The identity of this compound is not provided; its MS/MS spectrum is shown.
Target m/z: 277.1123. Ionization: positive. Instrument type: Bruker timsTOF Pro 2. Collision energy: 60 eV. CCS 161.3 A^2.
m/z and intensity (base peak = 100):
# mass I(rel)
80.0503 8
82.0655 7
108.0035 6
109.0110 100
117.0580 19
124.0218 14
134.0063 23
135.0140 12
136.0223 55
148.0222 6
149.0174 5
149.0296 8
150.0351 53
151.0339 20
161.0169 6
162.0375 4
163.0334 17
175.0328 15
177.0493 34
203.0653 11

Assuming [M+H]+, what neutral mass results? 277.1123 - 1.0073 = 276.1050 Da.
Neutral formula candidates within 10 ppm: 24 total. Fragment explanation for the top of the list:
C7H15F3N4O4 +1.8 ppm, 48%
C13H16N4OS +2.0 ppm, 88%
C10H17FN4O2S -2.2 ppm, 61%
C11H21N2O2PS -4.0 ppm, 61%
Highest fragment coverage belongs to C13H16N4OS, which deviates by +2.0 ppm and has RDBE 8.
Given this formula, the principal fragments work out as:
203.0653 C11H11N2S+, loss of C2H6N2O
177.0493 C9H9N2S+, loss of C4H8N2O
175.0328 C9H7N2S+, loss of C4H10N2O
163.0334 C8H7N2S+, loss of C5H10N2O
151.0339 C7H7N2S+, loss of C6H10N2O
136.0223 C7H6NS+, loss of C6H11N3O
135.0140 C7H5NS+, loss of C6H12N3O
134.0063 C7H4NS+, loss of C6H13N3O
80.0503 C5H6N+, loss of C8H11N3OS
Cleaved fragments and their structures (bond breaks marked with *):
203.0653 *CCN(CC*)c1nc2ccccc2s1
151.0339 *N(*)c1nc2ccccc2s1
136.0223 *c1nc2ccccc2s1
135.0140 *c1nc2ccccc2s1
Formula C13H16N4OS - structure c1ccc2sc(N3CCN(CC(N)=O)CC3)nc2c1.
